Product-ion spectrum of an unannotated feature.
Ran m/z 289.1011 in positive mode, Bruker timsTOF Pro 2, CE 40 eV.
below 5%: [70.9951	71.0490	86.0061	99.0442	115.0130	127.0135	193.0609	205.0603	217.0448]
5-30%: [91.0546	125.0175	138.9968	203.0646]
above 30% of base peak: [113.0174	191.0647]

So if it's [M+H]+, the molecule itself is 289.1011 - 1.0073 = 288.0938 Da.
43 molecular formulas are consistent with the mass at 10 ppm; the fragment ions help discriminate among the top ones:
C12H17FN2O3S -2.0 ppm, 88%
C15H16N2O2S +2.0 ppm, 94%
C14H18ClFO3 +3.4 ppm, 76%
C10H17ClN6S +5.0 ppm, 83%
C8H13FN8OS +7.3 ppm, 92%
Record: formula C15H16N2O2S; mass accuracy +2.0 ppm; RDBE 9; chosen by fragment support.
My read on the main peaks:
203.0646 C11H11N2S+, loss of C4H6O2
191.0647 C10H11N2S+, loss of C5H6O2
138.9968 C5H3N2OS+, loss of C10H14O
125.0175 C5H5N2S+, loss of C10H12O2
113.0174 C4H5N2S+, loss of C11H12O2
99.0442 C5H7O2+, loss of C10H10N2S
91.0546 C7H7+, loss of C8H10N2O2S; benzyl/tropylium
Fragmentation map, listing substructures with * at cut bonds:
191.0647 *Nc1nc(Cc2ccccc2)cs1
138.9968 *Cc1csc(NC(*)=O)n1
113.0174 *Cc1csc(N*)n1
99.0442 *C(=O)C1CCOC1
The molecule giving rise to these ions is O=C(Nc1nc(Cc2ccccc2)cs1)C1CCOC1 (C15H16N2O2S).
